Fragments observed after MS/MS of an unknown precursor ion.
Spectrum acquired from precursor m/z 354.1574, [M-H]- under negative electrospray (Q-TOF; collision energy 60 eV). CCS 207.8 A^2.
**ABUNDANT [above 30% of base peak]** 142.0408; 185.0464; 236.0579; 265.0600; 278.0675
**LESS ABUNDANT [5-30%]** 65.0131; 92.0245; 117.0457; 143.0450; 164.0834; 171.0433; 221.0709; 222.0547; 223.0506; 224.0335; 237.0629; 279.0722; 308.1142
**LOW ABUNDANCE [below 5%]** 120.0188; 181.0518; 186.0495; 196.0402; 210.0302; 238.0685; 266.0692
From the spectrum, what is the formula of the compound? C18H21N5O3. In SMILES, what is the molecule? CCCCc1nc(NC(=O)c2ccc3nccn3c2)c(C(=O)OCC)[nH]1.
